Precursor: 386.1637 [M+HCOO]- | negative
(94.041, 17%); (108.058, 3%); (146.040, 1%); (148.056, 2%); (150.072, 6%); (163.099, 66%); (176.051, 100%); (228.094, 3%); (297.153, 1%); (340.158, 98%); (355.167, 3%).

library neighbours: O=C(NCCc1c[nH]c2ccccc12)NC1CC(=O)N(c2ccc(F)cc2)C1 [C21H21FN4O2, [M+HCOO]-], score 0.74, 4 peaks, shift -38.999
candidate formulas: C18H20FN5O (+0.9 ppm), C15H29F2NOS2 (-1.1 ppm), C12H22F3N5O3 (-5.8 ppm), C12H25ClFN5O3 (+7.3 ppm); 37 CHNOPSFCl formulas within 10 ppm
formula: C18H20FN5O
precursor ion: C19H21FN5O3-
neutral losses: CH2O2 (formic acid from the adduct) to 340.158
smiles: O=C(NC1CC1c1ccc(F)cc1)N1CCN(c2cnccn2)CC1
name: N-[(1R,2S)-2-(4-fluorophenyl)cyclopropyl]-4-(pyrazin-2-yl)piperazine-1-carboxamide
instrument: Bruker timsTOF Pro 2
collision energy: stepped 20/40/60 eV
ccs: 198.9
